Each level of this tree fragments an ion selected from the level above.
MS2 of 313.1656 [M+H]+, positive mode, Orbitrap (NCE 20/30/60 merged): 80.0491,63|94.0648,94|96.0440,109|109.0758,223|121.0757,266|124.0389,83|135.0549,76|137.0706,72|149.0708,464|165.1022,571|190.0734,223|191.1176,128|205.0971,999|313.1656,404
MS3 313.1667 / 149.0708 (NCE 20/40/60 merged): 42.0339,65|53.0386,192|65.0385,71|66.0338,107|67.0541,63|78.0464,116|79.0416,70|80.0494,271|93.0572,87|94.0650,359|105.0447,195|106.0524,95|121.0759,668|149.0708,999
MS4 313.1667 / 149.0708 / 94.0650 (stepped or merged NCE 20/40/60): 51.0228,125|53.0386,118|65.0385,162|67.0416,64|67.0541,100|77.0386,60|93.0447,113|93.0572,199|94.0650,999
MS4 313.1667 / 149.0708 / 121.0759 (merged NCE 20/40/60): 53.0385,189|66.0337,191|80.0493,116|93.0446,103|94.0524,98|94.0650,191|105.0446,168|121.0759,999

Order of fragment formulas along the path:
C17H21N4O2+, minus C9H12N2O gives C8H9N2O+, minus C2HNO gives C6H8N+
C17H21N4O2+, minus C9H12N2O gives C8H9N2O+, minus CO gives C7H9N2+
Formula	C17H20N4O2
Smiles	COc1cnc2c(c1)CCCN2C(=O)C1CC1c1ccnn1C
